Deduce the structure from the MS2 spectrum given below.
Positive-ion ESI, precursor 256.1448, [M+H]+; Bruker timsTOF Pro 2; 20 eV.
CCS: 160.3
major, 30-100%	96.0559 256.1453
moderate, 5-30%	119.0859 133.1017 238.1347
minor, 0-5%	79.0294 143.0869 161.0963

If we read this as [M+H]+, the neutral should be 256.1448 - 1.0073 = 255.1375 Da.
Of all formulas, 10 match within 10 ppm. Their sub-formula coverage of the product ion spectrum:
C15H17N3O +1.4 ppm, 99%
C12H18FN3O2 -3.1 ppm, 90%
C13H22NO2P -5.1 ppm, 23%
C8H14FN9 +7.5 ppm, 86%
C15H17N3O is favoured by the fragmentation data (+1.4 ppm; RDBE 9).
Product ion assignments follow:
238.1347 C15H16N3+, loss of water (H2O)
161.0963 C11H13O+, loss of C4H5N3
133.1017 C10H13+, loss of C5H5N3O
119.0859 C9H11+, loss of C6H7N3O
96.0559 C4H6N3+, loss of C11H12O
Confirmed: Cc1cc(C)cc(CCC(=O)Nc2cnccn2)c1 (C15H17N3O).
